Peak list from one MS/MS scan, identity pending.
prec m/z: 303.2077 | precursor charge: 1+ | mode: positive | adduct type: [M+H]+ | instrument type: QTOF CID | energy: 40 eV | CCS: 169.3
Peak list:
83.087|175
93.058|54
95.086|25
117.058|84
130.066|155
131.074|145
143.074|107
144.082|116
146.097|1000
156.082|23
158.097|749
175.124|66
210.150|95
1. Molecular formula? C18H26N2O2
2. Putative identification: 1-{4-hydroxy-4-[(pyridin-2-yl)methyl]piperidin-1-yl}-2,4-dimethylpent-4-en-1-one
3. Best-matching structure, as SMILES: C=C(C)CC(C)C(=O)N1CCC(O)(Cc2ccccn2)CC1
